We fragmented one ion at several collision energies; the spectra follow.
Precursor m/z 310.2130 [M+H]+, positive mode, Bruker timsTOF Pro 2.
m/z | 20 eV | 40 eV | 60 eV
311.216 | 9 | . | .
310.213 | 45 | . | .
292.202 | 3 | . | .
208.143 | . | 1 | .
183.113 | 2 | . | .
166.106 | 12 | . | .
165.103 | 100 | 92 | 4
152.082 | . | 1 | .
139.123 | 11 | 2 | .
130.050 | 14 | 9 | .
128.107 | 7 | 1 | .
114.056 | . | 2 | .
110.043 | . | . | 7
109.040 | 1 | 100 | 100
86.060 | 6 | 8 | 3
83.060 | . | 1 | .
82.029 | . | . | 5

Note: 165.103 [C9H13N2O+] is the top peak at low CE, replaced by 109.040 [C5H5N2O+] once the energy is high.
Give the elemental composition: C16H27N3O3. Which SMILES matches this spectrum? CCCCn1cc(C(=O)N2CCOCC2CC(C)O)c(C)n1.
